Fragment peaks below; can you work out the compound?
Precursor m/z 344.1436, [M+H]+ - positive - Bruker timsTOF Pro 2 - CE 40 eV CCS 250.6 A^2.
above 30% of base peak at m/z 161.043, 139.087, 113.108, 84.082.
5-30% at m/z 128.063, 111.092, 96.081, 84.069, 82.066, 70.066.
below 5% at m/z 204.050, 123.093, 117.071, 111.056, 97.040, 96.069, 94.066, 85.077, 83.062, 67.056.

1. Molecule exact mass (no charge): 343.1354
2. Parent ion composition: C18H22N3O2S+
3. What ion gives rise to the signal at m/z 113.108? C6H13N2+
4. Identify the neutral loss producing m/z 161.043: C8H13N3O2
5. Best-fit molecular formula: C18H21N3O2S
6. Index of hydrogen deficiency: 10
7. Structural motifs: lactam; urea; benzene ring; piperazine; thiophene
8. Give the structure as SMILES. O=C(NCCc1csc2ccccc12)N1CCN(C2CC2)C(=O)C1
